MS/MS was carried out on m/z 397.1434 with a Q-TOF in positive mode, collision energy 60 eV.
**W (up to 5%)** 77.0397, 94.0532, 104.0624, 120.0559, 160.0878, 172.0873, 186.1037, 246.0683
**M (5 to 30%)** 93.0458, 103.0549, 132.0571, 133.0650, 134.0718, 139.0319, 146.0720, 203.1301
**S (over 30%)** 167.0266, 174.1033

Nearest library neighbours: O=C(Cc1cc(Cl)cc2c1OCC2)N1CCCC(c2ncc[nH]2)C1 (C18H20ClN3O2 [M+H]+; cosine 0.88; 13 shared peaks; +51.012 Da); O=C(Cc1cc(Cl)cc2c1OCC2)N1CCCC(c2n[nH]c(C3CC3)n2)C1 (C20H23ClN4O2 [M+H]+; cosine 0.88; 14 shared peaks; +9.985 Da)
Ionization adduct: [M+H]+
What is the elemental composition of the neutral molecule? C21H21ClN4O2
Major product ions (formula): 174.1033 C10H12N3+, 167.0266 C9H8ClO+, 146.0720 C8H8N3+, 139.0319 C8H8Cl+, 134.0718 C7H8N3+, 133.0650 C9H9O+, 103.0549 C8H7+
SMILES: O=C(Cc1cc(Cl)cc2c1OCC2)N1CCCC(c2nnc3ccccn23)C1
